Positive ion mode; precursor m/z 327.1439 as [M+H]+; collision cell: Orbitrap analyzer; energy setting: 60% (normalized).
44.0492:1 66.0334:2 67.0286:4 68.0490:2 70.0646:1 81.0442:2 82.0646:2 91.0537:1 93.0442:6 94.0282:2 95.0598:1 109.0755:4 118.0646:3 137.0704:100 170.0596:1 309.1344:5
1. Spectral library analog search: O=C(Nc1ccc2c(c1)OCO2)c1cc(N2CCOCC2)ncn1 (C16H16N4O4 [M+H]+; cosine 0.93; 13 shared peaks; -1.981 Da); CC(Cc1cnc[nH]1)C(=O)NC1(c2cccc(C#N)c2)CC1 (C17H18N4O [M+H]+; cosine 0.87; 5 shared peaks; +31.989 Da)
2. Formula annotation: C17H18N4O3
3. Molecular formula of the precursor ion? C17H19N4O3+
4. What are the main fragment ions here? 309.1344 C17H17N4O2+
5. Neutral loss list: H2O (water) to 309.1344
6. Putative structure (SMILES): c1(C(=O)Nc2ccc(C(C)=O)cc2)cc(N2CCOCC2)ncn1
